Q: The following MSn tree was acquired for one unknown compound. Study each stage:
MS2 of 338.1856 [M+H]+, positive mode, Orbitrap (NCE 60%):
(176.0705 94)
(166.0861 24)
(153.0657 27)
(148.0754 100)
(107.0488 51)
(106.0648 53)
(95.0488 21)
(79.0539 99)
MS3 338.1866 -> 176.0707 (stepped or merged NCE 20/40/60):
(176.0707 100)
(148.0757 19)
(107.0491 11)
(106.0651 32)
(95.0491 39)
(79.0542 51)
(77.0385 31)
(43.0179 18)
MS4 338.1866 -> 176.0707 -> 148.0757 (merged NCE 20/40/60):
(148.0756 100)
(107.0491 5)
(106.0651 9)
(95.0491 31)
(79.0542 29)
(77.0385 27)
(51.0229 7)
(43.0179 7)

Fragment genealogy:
C20H24N3O2+ -(C10H14N2)-> C10H10NO2+ -(CO)-> C9H10NO+
formula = C20H23N3O2
smiles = c1ccccc1N1CCN(C(=O)c2ccc(C)c(NC(C)=O)c2)CC1
